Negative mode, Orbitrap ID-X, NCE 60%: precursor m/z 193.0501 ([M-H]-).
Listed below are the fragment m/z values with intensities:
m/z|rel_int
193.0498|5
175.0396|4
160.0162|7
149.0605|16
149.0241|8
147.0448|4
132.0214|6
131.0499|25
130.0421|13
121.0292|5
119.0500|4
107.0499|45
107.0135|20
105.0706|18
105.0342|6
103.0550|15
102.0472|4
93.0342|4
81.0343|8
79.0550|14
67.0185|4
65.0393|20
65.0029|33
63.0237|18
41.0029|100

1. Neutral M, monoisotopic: 194.0579
2. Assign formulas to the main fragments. 131.0499 C9H7O-; 107.0499 C7H7O-; 107.0135 C6H3O2-; 105.0706 C8H9-; 65.0393 C5H5-; 65.0029 C4HO-; 63.0237 C5H3-; 41.0029 C2HO-
3. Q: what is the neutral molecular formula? C10H10O4
4. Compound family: Benzene and substituted derivatives / Benzoic acids and derivatives
5. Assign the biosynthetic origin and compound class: Shikimates and Phenylpropanoids; Coumarins
6. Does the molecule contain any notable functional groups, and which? lactone; phenol; benzene ring
7. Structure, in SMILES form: CC1Cc2cc(O)cc(O)c2C(=O)O1
8. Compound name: 6-Hydroxymellein
9. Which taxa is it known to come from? Lachnum papyraceum, Aspergillus terreus
